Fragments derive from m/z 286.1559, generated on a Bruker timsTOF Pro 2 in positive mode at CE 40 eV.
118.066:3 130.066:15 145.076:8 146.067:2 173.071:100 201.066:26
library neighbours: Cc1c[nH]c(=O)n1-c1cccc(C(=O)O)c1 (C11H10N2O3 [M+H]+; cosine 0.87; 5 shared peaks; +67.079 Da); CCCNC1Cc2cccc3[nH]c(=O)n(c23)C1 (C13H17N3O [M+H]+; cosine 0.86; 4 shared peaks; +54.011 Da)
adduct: [M+H]+
neutral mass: 285.1477
candidate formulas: C16H19N3O2 (+3.1 ppm), C15H24ClNO2 (-3.3 ppm), C10H21F2N3O4 (-4.9 ppm), C8H23N5O4S (+5.4 ppm); 20 CHNOPSFCl formulas within 10 ppm
formula: C16H19N3O2
fragments: 201.066 C11H9N2O2+; 173.071 C10H9N2O+; 145.076 C9H9N2+; 130.066 C9H8N+; 118.066 C8H8N+
neutral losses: C5H11N (piperidine) to 201.066
groups: amide, benzene ring, piperidine, imidazole
smiles: Cc1c[nH]c(=O)n1-c1cccc(C(=O)N2CCCCC2)c1
